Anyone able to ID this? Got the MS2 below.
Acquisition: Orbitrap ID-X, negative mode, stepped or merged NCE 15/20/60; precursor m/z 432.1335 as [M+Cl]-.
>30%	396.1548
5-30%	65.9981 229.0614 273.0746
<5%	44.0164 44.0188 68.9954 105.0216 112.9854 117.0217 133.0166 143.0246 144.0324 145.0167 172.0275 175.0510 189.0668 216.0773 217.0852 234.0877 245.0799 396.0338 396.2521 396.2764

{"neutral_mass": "397.1638", "precursor_ion": "C21H23ClN3O5-", "fragments": "396.1548 C21H22N3O5-; 229.0614 C12H9N2O3-; 65.9981 C3NO-", "neutral_losses": "ClH (hydrogen chloride) to 396.1548", "formula": "C21H23N3O5", "smiles": "CCC(Nc1c(Nc2cccc(C(=O)N(C)C)c2O)c(=O)c1=O)c1ccc(C)o1", "name": "Navarixin"}
